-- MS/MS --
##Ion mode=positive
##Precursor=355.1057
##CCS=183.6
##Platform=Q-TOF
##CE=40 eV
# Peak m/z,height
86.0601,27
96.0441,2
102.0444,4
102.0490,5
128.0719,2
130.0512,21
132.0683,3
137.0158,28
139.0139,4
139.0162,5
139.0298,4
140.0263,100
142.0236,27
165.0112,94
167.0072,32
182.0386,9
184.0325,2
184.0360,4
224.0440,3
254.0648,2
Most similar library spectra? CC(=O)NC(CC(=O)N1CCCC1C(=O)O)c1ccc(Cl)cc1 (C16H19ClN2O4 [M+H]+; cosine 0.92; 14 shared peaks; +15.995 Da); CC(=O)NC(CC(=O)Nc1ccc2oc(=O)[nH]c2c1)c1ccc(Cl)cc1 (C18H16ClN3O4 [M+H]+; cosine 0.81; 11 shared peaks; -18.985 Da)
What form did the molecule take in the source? [M+H]+
Monoisotopic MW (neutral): 354.0982
Candidate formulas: C16H19ClN2O5 (+0.5 ppm), C22H17ClF2 (-0.7 ppm), C13H20ClFN2O6 (-2.7 ppm), C7H15F5N8OS (-7.2 ppm); 112 CHNOPSFCl formulas within 10 ppm
Molecular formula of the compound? C16H19ClN2O5
Please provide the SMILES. CC(=O)NC(CC(=O)N1CCOCC1C(=O)O)c1ccc(Cl)cc1
Putative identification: 4-[3-(4-chlorophenyl)-3-acetamidopropanoyl]morpholine-3-carboxylic acid
